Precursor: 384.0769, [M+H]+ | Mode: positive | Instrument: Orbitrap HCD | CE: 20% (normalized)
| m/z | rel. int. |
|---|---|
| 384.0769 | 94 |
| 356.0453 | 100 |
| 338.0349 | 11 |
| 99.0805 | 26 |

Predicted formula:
C18H19Cl2NO4
Note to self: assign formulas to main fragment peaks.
356.0453 C16H16Cl2NO4+, 338.0349 C16H14Cl2NO3+, 99.0805 C6H11O+
Identify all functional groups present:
ester; benzene ring; pyridine; aryl chloride
What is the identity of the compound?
ethyl 5,7-dichloro-1-[(oxan-4-yl)methyl]-4-oxo-1,4-dihydroquinoline-3-carboxylate
Deduced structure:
CCOC(=O)c1cn(CC2CCOCC2)c2cc(Cl)cc(Cl)c2c1=O
